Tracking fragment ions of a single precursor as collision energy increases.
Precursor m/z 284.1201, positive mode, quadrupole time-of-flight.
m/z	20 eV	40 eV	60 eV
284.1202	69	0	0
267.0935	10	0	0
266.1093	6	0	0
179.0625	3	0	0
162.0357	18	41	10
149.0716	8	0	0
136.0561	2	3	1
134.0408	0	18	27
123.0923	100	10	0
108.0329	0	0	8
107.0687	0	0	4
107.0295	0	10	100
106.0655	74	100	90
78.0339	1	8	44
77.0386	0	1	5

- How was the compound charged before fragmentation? [M+H]+
- Interpreted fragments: 267.0935 C16H12FN2O+, 162.0357 C9H5FNO+, 134.0408 C8H5FN+, 106.0655 C7H8N+, 78.0339 C5H4N+
- Predicted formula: C16H14FN3O
- Proposed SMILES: O=C(NC(C)c1ccccn1)c1cc2c(F)cccc2[nH]1
